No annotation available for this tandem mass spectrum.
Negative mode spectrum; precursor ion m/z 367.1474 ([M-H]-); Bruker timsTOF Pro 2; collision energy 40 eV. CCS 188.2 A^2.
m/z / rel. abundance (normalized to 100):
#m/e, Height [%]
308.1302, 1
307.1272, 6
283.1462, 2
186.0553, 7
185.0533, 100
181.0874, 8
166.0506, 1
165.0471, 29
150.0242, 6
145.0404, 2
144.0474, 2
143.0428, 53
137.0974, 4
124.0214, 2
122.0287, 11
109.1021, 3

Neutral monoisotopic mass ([M-H]-): 367.1474 + 1.0073 = 368.1547 Da
The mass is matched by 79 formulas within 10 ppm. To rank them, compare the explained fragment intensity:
C18H22F2N2O4 -0.2 ppm, 100%
C14H21FN8OS +1.0 ppm, 100%
C11H22F2N8O2S -2.1 ppm, 99%
Rather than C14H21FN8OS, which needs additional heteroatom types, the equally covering C18H22F2N2O4 is selected (-0.2 ppm, RDBE 8).
Product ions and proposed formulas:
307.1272 C16H17F2N2O2-, loss of C2H4O2
185.0533 C8H7F2N2O-, loss of C10H14O3
181.0874 C10H13O3-, loss of C8H8F2N2O
165.0471 C8H6FN2O-, loss of C10H15FO3
143.0428 C6H5F2N2-, loss of C12H16O4
137.0974 C9H13O-, loss of C9H8F2N2O3
122.0287 C6H3FN2-, loss of C12H18FO4
The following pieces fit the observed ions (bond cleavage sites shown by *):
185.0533 *Nc1cc(NC(C)=O)c(F)cc1F
181.0874 *C(=O)CC1(C(=O)O)CCCCCC1
143.0428 *Nc1cc(N*)c(F)cc1F
Match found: C18H22F2N2O4 / N(C(C)=O)c1cc(NC(=O)CC2(C(=O)O)CCCCCC2)c(F)cc1F
